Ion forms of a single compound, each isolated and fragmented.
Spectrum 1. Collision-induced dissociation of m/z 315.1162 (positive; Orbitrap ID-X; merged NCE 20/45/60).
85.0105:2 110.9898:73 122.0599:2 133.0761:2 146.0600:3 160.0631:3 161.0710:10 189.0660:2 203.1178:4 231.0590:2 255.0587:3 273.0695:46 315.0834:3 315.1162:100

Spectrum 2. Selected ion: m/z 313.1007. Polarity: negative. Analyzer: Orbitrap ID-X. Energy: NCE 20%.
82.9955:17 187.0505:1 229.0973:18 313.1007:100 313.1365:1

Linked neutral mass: 314.1089 from 315.1162 as [M+H]+, 314.1080 from 313.1007 as [M-H]-
Q: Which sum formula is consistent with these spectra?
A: C17H18N2O2S
Q: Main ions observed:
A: from the [M-H]- precursor, 229.0973 C13H13N2O2-, 82.9955 C4H3S-
Q: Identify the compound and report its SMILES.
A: CCCN1C(=O)CCc2cc(NC(=O)c3cccs3)ccc21
